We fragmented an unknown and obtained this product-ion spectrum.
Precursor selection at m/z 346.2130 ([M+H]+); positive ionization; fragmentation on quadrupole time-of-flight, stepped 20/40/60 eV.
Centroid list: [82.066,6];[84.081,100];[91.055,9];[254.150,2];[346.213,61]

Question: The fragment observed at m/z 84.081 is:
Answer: C5H10N+
Question: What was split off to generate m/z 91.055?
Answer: C12H21N3O3
Question: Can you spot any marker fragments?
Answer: 91.055 = benzyl/tropylium
Question: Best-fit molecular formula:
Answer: C19H27N3O3
Question: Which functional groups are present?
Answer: amide, tertiary amine, benzene ring, piperazine, pyrrolidine
Question: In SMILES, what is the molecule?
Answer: CN1CCCC1C(=O)N1CCN(C(=O)COCc2ccccc2)CC1
